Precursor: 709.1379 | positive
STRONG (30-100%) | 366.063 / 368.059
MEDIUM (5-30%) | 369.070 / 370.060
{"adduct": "[2M+Na]+", "neutral_mass": "343.0742", "formula": "C16H19Cl2NO3", "fragments": "366.063 C16H19Cl2NNaO3+", "instrument": "Bruker timsTOF Pro 2", "collision_energy": "20 eV", "ccs": "256.9"}
